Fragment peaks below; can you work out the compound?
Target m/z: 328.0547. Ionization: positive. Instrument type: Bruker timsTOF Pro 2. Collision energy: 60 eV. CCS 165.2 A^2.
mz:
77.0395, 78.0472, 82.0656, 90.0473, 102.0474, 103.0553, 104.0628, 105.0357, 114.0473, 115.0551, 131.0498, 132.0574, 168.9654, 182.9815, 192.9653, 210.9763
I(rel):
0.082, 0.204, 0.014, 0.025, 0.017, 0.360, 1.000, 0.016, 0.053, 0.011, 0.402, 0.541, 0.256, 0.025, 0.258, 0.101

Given [M+H]+, one obtains M = 328.0547 - 1.0073 = 327.0474 Da.
Allowing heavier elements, C14H18BrNO3 fits at +1.3 ppm (RDBE 6).
Formulas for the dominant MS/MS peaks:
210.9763 C9H8BrO+, loss of C5H11NO2
192.9653 C9H6Br+, loss of C5H13NO3
168.9654 C7H6Br+, loss of C7H13NO3
132.0574 C9H8O+, loss of C5H11BrNO2
131.0498 C9H7O+, loss of C5H12BrNO2
104.0628 C8H8+, loss of C6H11BrNO3
103.0553 C8H7+, loss of C6H12BrNO3
Fragment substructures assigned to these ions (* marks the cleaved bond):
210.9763 *C(=O)c1cc(Br)ccc1CC
168.9654 *Cc1ccc(Br)cc1*
132.0574 *C(=O)c1cc(*)ccc1CC
131.0498 *C(=O)c1cc(*)ccc1CC
Compound: (3R,5S)-1-(5-bromo-2-ethylbenzoyl)piperidine-3,5-diol. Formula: C14H18BrNO3. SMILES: CCc1ccc(Br)cc1C(=O)N1CC(O)CC(O)C1.
